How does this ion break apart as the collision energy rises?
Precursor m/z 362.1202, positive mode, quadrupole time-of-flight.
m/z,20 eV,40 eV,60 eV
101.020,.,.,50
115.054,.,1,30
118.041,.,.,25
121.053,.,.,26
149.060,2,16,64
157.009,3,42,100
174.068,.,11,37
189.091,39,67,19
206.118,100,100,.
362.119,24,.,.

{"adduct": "[M+H]+", "formula": "C19H17F2NO4", "smiles": "O=C(NC(c1ccc2c(c1)OCCO2)C1CC1)c1c(O)cc(F)cc1F"}
